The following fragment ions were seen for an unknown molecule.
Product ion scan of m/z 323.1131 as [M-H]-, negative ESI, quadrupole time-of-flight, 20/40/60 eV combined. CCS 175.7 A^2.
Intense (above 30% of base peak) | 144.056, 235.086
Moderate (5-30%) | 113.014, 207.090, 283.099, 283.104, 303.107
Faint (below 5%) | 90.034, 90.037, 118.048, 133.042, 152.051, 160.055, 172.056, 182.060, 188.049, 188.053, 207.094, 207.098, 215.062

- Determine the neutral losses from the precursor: FH (hydrogen fluoride) to 303.107
- Molecular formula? C15H15F3N4O
- Annotated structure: O=C(Cn1cc(-c2ccccc2)nn1)N(CC(F)(F)F)C1CC1
